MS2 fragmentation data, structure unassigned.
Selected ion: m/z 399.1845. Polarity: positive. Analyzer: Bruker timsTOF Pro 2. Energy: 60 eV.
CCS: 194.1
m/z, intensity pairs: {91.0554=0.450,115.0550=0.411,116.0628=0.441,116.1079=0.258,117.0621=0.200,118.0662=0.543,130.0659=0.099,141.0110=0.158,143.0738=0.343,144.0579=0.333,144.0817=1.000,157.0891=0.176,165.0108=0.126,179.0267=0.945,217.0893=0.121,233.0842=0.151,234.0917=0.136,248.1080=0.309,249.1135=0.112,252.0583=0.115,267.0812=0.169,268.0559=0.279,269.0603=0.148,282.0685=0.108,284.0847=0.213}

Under [M+H]+, neutral M equals 399.1845 - 1.0073 = 398.1772 Da.
Of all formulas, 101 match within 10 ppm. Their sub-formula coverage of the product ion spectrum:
C23H27ClN2O2 +2.8 ppm, 91%
C14H23FN10OS +2.8 ppm, 90%
C22H27N2O3P +3.3 ppm, 88%
C18H27FN4O3S -3.9 ppm, 88%
Equal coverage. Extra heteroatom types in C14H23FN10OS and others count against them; C23H27ClN2O2 stands (+2.8 ppm, RDBE 11).
The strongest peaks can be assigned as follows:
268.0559 C16H11ClNO+, loss of C7H17NO
248.1080 C17H14NO+, loss of C6H14ClNO
179.0267 C10H8ClO+, loss of C13H20N2O
144.0817 C10H10N+, loss of C13H18ClNO2
143.0738 C10H9N+, loss of C13H19ClNO2
118.0662 C8H8N+, loss of C15H20ClNO2
116.0628 C9H8+, loss of C14H20ClN2O2
115.0550 C9H7+, loss of C14H21ClN2O2
91.0554 C7H7+, loss of C16H21ClN2O2; benzyl/tropylium
The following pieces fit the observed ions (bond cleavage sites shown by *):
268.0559 *c1ccccc1NCC1=Cc2cc(Cl)ccc2OC1
248.1080 *Cc1ccccc1NCC1=Cc2cc(*)ccc2OC1
179.0267 *CC1=Cc2cc(Cl)ccc2OC1
118.0662 *CNc1ccccc1C*
The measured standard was {1-[(2-{[(6-chloro-2H-chromen-3-yl)methyl]amino}phenyl)methyl]piperidin-4-yl}methanol (C23H27ClN2O2), SMILES OCC1CCN(Cc2ccccc2NCC2=Cc3cc(Cl)ccc3OC2)CC1.
